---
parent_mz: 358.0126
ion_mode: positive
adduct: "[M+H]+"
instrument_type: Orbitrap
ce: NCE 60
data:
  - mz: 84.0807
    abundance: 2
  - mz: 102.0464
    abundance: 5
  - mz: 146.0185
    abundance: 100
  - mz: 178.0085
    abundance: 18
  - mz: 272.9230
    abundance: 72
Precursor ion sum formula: C14H17INS+
Elemental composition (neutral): C14H16INS
Determine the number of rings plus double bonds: 7
Detected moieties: tertiary amine; benzene ring; piperidine; thiophene
Enter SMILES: Ic1ccc2scc(CN3CCCCC3)c2c1
